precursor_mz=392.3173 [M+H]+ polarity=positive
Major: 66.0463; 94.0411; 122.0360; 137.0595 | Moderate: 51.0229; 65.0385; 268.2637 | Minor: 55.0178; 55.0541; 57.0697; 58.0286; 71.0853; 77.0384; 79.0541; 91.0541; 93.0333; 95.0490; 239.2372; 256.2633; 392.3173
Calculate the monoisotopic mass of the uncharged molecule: 391.3086. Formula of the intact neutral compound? C24H41NO3. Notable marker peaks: 77.0384 = phenyl. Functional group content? amide, phenol, methoxy, benzene ring, long alkyl chain. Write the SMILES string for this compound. CCCCCCCCCCCCCCCC(=O)NCc1ccc(O)c(OC)c1. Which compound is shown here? Palvanil. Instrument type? Orbitrap ID-X, MSn scans merged into one pseudo-MS2. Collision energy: merged NCE 15/20/40/60.
